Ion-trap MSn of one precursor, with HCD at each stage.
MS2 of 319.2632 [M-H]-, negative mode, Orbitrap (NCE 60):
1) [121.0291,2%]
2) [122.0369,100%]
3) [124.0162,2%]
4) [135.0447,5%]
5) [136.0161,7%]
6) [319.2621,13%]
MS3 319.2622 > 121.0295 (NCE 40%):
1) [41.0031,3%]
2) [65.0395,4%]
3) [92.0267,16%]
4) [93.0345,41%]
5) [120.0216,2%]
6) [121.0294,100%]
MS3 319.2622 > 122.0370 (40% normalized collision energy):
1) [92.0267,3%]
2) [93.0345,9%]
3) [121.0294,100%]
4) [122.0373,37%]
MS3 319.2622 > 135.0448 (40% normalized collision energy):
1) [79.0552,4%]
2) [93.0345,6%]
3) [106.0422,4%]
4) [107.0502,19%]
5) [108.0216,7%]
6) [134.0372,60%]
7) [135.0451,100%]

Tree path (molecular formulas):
C21H35O2- -(C14H30)-> C7H5O2-
C21H35O2- -(C14H29)-> C7H6O2-
C21H35O2- -(C13H28)-> C8H7O2-
Formula	C21H36O2
Np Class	Polyketides / Aromatic polyketides / Catechols with side chains
Smiles	CCCCCCCCCCCCCCCc1cccc(O)c1O
Name	3-Pentadecylcatechol
